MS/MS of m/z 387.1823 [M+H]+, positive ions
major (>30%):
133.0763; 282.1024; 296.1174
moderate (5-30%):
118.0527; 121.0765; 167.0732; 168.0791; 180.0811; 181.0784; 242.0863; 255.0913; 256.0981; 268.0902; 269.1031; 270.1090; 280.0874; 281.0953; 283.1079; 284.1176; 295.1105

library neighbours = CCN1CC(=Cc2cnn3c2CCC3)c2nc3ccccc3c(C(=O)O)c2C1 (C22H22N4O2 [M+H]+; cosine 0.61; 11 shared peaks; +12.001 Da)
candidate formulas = C16H27F4N2O2P (+1.0 ppm), C23H22N4O2 (+1.9 ppm), C20H28F2O3S (+6.0 ppm), C12H28Cl2N8O2 (+9.8 ppm); 93 CHNOPSFCl formulas within 10 ppm
formula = C23H22N4O2
fragments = 296.1174 C20H14N3+, 282.1024 C19H12N3+, 280.0874 C19H10N3+
groups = carboxylic acid, tertiary amine, nitrile, benzene ring, pyridine
smiles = CCN1CC(=Cc2cc(C#N)n(C)c2C)c2nc3ccccc3c(C(=O)O)c2C1
instrument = Bruker timsTOF Pro 2
collision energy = 60 eV
ccs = 204.0
